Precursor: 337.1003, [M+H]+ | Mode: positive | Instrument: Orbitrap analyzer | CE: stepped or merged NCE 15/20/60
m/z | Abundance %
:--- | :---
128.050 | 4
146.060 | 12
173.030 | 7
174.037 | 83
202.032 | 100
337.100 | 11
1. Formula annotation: C19H16N2O2S
2. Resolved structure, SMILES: CC(=O)c1ccc(NC(=O)CSc2nccc3ccccc23)cc1
3. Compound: N-(4-acetylphenyl)-2-(isoquinolin-1-ylsulfanyl)acetamide
